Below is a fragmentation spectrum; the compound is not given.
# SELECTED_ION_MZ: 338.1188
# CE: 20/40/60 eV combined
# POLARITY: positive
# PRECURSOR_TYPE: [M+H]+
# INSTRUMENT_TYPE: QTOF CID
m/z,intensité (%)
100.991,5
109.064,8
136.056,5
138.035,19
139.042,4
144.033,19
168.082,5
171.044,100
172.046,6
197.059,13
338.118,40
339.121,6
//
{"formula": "C15H17ClFN5O", "smiles": "COc1cc(F)ccc1N1CCN(c2ncnc(N)c2Cl)CC1"}
